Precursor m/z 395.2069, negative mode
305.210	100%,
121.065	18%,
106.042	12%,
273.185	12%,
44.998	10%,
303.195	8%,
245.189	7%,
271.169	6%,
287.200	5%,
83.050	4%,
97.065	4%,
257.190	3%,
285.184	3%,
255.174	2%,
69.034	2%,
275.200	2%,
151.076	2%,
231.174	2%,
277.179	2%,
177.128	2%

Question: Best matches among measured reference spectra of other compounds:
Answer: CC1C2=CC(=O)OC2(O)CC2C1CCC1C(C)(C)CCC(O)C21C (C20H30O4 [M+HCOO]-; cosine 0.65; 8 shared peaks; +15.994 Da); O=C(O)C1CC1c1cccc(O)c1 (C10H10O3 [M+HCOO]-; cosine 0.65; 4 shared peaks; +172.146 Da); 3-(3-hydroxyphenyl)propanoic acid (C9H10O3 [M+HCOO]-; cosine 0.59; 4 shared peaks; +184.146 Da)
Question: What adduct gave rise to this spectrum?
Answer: [M+HCOO]-
Question: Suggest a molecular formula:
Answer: C20H30O5
Question: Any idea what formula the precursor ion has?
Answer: C21H31O7-
Question: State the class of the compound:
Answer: Naphthofurans
Question: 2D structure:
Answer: CC1C2=CC(=O)OC2(O)CC2C1C(O)CC1C(C)(CO)CCCC21C
Question: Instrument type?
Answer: Orbitrap ID-X
Question: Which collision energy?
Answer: 60% (normalized)
